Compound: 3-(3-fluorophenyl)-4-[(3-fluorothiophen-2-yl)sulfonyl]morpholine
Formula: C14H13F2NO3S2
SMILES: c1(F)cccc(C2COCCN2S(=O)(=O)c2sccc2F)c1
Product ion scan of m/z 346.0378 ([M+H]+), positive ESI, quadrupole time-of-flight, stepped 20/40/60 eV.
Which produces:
88.9859/24.2, 116.9811/30.9, 135.0485/20.8, 148.0566/23.2, 150.0722/85.0, 164.9482/83.6, 181.0904/100.0, 207.9902/75.8 = C6H7FNO2S2+
